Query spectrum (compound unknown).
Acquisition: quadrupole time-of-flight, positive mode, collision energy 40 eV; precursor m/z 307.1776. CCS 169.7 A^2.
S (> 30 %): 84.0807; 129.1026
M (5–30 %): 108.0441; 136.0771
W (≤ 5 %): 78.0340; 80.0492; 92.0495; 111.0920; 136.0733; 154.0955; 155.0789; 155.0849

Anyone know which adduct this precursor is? [M+H]+. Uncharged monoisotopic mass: 306.1692. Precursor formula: C15H23N4O3+. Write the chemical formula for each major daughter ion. 136.0771 C8H10NO+; 129.1026 C6H13N2O+; 108.0441 C6H6NO+; 84.0807 C5H10N+; 80.0492 C5H6N+. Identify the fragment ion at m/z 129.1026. C6H13N2O+. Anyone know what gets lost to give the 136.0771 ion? C7H13N3O2. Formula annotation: C15H22N4O3. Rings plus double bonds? 7. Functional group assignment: lactam; urea; pyridine. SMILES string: CCOc1ncccc1CNC(=O)NC1CCCCNC1=O. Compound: 3-[(2-ethoxypyridin-3-yl)methyl]-1-(2-oxoazepan-3-yl)urea.
